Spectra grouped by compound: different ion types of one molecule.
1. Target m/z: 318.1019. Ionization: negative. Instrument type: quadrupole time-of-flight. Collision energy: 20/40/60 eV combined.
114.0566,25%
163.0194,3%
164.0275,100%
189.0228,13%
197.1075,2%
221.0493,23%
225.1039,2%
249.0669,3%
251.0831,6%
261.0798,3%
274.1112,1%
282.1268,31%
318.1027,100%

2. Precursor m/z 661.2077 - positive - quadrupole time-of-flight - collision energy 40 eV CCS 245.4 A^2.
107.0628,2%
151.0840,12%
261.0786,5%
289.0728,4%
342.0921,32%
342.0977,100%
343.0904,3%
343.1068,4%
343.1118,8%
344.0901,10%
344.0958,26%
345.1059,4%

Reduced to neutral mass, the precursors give 319.1092 from 318.1019 as [M-H]-, 319.1092 from 661.2077 as [2M+Na]+.
- Which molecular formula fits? C16H18ClN3O2
- Assign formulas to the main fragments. from the [M-H]- precursor, 282.1268 C16H16N3O2-; 251.0831 C15H11N2O2-; 221.0493 C11H10ClN2O-; 189.0228 C10H6ClN2-; 164.0275 C9H7ClN-
- Give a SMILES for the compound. CNC(=O)C1CCCN1C(=O)c1[nH]c2ccc(C)cc2c1Cl
- Which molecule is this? (2S)-1-(3-chloro-5-methyl-1H-indole-2-carbonyl)-N-methylpyrrolidine-2-carboxamide
